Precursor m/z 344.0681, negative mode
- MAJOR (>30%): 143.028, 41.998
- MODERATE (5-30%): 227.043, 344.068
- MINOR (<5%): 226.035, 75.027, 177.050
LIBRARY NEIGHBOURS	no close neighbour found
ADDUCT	[M-H]-
CANDIDATE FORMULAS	C14H14F3N3O2S (-1.5 ppm), C16H15ClF3NO2 (+3.0 ppm), C9H17F5NO5P (-3.1 ppm), C18H16ClNO4 (-4.1 ppm), C9H17FN3O8P (+4.8 ppm); 48 CHNOPSFCl formulas within 5 ppm
FORMULA	C14H14F3N3O2S
PRECURSOR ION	C14H13F3N3O2S-
FRAGMENTS	143.028 C5H7N2OS-, 75.027 C3H7S-, 41.998 CNO-
DIAGNOSTIC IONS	41.998 = cyanate
SMILES	c1ccc(C(F)(F)F)cc1C(=O)NCc1nnc(SCCC)o1
INSTRUMENT	Orbitrap ID-X
COLLISION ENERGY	NCE 20%
